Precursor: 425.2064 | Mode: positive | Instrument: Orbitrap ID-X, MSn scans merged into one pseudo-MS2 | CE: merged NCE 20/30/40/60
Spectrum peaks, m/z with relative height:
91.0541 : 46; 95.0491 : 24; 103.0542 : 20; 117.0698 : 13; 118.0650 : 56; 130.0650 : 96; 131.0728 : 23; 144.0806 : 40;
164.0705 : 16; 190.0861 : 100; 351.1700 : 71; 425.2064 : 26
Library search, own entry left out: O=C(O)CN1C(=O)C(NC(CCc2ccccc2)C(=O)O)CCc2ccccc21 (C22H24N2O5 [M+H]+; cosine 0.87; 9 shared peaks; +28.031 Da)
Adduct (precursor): [M+H]+
Possible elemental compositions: C24H28N2O5 (-1.6 ppm), C18H34Cl2N4O3 (-3.9 ppm), C20H29F5N2S (+4.6 ppm); 61 CHNOPSFCl formulas within 5 ppm
Composition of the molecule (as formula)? C24H28N2O5
State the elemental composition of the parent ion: C24H29N2O5+
Major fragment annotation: 351.1700 C21H23N2O3+; 190.0861 C11H12NO2+; 144.0806 C10H10N+; 131.0728 C9H9N+; 130.0650 C9H8N+; 118.0650 C8H8N+; 95.0491 C6H7O+; 91.0541 C7H7+
Class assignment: Carboxylic acids and derivatives / Amino acids, peptides, and analogues
Structure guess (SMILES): CCOC(=O)C(CCc1ccccc1)NC1CCc2ccccc2N(CC(=O)O)C1=O
What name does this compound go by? benazepril
